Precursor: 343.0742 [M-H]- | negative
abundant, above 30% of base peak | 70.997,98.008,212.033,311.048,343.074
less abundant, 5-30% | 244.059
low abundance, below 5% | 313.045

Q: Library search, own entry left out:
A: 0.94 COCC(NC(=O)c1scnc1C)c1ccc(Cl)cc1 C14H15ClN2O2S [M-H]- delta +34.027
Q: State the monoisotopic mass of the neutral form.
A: 344.0806
Q: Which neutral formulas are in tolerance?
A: C15H15F3N2O2S (+2.5 ppm), C14H20ClF3O2S (-2.9 ppm), C10H11ClF2N10 (-2.9 ppm), C20H15F3S (-9.2 ppm); 109 CHNOPSFCl formulas within 10 ppm
Q: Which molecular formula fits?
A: C15H15F3N2O2S
Q: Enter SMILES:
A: COCC(NC(=O)c1scnc1C)c1cccc(C(F)(F)F)c1
Q: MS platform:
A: Bruker timsTOF Pro 2
Q: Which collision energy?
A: 20/40/60 eV combined
Q: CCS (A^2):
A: 177.1
